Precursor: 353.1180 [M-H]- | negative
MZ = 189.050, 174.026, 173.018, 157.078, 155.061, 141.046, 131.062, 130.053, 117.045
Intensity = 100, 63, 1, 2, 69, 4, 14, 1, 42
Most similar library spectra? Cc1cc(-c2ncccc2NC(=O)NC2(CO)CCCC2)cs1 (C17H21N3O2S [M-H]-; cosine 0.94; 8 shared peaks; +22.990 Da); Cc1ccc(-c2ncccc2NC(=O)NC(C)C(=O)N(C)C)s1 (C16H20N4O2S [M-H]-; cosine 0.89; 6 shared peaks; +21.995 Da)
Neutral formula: C17H18N6OS
Deduced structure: c1(NC(=O)NC2CCc3ncnn3C2)cccnc1-c1csc(C)c1
What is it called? 1-[2-(5-methylthiophen-3-yl)pyridin-3-yl]-3-{5H,6H,7H,8H-[1,2,4]triazolo[1,5-a]pyridin-6-yl}urea
Instrument: Bruker timsTOF Pro 2
Collision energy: 40 eV
Collision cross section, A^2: 188.5
